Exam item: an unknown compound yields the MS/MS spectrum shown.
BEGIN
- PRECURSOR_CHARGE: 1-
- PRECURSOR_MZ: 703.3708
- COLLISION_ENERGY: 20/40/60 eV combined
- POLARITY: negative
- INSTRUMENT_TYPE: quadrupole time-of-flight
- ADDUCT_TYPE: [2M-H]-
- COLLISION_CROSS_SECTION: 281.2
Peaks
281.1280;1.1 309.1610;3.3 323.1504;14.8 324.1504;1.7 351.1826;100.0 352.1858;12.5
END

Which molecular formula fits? C20H24N4O2
2D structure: Cc1ccccc1C1(C(=O)N2CCC(c3cc(O)nc(N)n3)C2)CCC1
